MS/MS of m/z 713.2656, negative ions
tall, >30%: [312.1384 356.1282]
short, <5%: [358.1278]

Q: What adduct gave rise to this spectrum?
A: [2M-H]-
Q: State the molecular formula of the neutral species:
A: C15H23N3O5S
Q: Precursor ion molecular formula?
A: C30H45N6O10S2-
Q: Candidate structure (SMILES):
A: O=C(O)CC1CCCCN1S(=O)(=O)c1cnn(C2CCOCC2)c1
Q: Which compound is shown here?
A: 2-(1-{[1-(oxan-4-yl)-1H-pyrazol-4-yl]sulfonyl}piperidin-2-yl)acetic acid
Q: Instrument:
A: Bruker timsTOF Pro 2
Q: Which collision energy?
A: 40 eV
Q: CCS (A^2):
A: 251.1
